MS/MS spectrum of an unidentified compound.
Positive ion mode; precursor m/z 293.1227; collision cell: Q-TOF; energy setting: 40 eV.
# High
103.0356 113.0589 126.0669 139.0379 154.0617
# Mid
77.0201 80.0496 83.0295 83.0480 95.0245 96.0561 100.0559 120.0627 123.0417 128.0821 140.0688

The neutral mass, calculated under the [M+H]+ assumption, is 293.1227 - 1.0073 = 292.1154 Da.
We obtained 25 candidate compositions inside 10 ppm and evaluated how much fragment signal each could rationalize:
C11H15F3N4O2 +2.4 ppm, 100%
C9H12N10O2 +3.3 ppm, 93%
C11H18F2N4OS -5.2 ppm, 100%
C10H17FN4O5 -9.8 ppm, 100%
Both C11H15F3N4O2 and C10H17FN4O5 account for the product ions equally. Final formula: C11H15F3N4O2 (+2.4 ppm, RDBE 5).
Observed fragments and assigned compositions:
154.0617 C6H8N3O2+, loss of C5H8F3N
128.0821 C5H10N3O+, loss of C6H6F3NO
103.0356 C5H5F2+, loss of C6H11FN4O2
83.0295 C5H4F+, loss of C6H12F2N4O2
77.0201 C3H3F2+, loss of C8H13FN4O2
Structural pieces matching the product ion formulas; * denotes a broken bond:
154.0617 *C(=O)Nc1cn(C)nc1OC
128.0821 *Nc1cn(C)nc1OC
The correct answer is rac-1-(3-methoxy-1-methyl-1H-pyrazol-4-yl)-3-{[(1R,2R)-2-(trifluoromethyl)cyclopropyl]methyl}urea, C11H15F3N4O2, SMILES COc1nn(C)cc1NC(=O)NCC1CC1C(F)(F)F.
